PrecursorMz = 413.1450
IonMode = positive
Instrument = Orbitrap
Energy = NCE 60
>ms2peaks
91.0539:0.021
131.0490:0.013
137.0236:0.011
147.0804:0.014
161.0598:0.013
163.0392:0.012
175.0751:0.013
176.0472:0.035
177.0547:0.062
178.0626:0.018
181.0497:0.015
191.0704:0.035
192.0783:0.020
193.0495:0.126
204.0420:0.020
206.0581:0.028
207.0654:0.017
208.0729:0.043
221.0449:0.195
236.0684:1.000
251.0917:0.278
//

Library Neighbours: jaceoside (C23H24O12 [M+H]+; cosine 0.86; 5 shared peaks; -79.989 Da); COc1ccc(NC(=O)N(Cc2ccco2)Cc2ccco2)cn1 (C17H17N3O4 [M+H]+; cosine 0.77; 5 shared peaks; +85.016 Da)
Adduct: [M+H]+
Neutral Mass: 412.1369
Formula: C19H24O10
Fragments: 251.0917 C13H15O5+; 236.0684 C12H12O5+; 208.0729 C11H12O4+; 191.0704 C11H11O3+
Neutral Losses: C6H10O5 (an anhydrohexose) to 251.0917
Class: Coumarin glycosides
Smiles: COc1cc(C)c2c(OC)c(C)c(=O)oc2c1OC1OC(CO)C(O)C(O)C1O
